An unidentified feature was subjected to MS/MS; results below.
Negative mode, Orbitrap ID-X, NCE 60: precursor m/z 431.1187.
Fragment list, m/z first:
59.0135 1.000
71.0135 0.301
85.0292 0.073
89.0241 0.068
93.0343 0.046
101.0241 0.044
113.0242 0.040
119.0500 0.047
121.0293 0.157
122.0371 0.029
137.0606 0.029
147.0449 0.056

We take [M-H]-, so the intact neutral weighs 431.1187 + 1.0073 = 432.1260 Da.
126 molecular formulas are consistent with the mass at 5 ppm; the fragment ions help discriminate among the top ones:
C24H26Cl2O3 +0.2 ppm, 100%
C23H26ClO4P +0.6 ppm, 100%
C15H16N10O6 +1.3 ppm, 100%
C18H24O12 -1.9 ppm, 100%
Fragment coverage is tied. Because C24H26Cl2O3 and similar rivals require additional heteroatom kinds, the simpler C18H24O12 is chosen (-1.9 ppm; RDBE 7).
Key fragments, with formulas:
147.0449 C9H7O2-, loss of C9H16O10
121.0293 C7H5O2-, loss of C11H18O10
119.0500 C8H7O-, loss of C10H16O11
89.0241 C3H5O3-, loss of C15H18O9
85.0292 C4H5O2-, loss of C14H18O10
71.0135 C3H3O2-, loss of C15H20O10
59.0135 C2H3O2-, loss of C16H20O10; acetate or sugar cross-ring ion
Portions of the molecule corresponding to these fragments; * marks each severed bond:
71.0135 *COC(C)=O
59.0135 *OC(C)=O
Biosynthetic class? Terpenoids > Monoterpenoids > Iridoids monoterpenoids
Known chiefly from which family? Rubiaceae
Result: Asperulosidic acid | C18H24O12 | CC(=O)OCC1=CC(O)C2C(C(=O)O)=COC(OC3OC(CO)C(O)C(O)C3O)C12
